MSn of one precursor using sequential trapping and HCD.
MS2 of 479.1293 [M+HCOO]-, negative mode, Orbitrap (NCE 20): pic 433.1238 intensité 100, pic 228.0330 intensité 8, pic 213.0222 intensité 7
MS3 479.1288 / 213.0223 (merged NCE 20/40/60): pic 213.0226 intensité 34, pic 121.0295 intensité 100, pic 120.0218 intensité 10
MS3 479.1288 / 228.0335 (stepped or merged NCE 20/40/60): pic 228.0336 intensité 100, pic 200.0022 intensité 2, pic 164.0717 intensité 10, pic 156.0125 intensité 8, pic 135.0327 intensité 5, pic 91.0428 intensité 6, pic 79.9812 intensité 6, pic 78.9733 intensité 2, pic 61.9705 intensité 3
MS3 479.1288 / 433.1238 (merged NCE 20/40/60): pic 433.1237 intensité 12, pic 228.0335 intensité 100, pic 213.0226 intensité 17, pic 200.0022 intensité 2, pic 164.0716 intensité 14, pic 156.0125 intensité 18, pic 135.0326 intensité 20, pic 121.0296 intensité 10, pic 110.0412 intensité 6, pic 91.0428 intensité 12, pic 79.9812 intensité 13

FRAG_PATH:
C22H24FN2O7S-, minus C13H15FN2O3 gives C9H9O4S-
C22H24FN2O7S-, minus C13H14FNO3 gives C9H10NO4S-
C22H24FN2O7S-, minus CH2O2 gives C21H22FN2O5S-
Formula: C21H23FN2O5S. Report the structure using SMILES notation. CCOC(=O)c1cccc(S(=O)(=O)N2CCC(C(=O)Nc3ccc(F)cc3)CC2)c1.
